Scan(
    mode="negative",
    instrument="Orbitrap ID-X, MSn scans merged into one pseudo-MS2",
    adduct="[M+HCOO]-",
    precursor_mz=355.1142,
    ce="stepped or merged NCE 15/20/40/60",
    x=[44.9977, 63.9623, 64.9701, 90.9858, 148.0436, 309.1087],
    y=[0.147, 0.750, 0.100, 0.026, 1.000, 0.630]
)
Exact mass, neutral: 310.1163. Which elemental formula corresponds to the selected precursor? C13H21F2N2O5S-. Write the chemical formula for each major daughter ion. 309.1087 C12H19F2N2O3S-; 148.0436 C5H10NO2S-; 64.9701 HO2S-; 63.9623 O2S-. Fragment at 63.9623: O2S-. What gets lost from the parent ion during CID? CH2O2 (formic acid from the adduct) to 309.1087. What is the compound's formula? C12H20F2N2O3S. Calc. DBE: 3. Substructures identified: sulfone, urea. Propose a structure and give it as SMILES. O=C(NC1CCC(F)(F)CC1)N1CCCS(=O)(=O)CC1.
